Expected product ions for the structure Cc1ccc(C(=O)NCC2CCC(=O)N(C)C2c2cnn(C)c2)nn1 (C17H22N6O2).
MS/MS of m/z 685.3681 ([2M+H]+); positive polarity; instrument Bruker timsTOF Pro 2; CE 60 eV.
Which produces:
**Major (>30%)** 133.0767, 206.1294
**Moderate (5-30%)** 121.0391, 134.0748, 150.0662, 175.0940, 178.0862, 207.1374
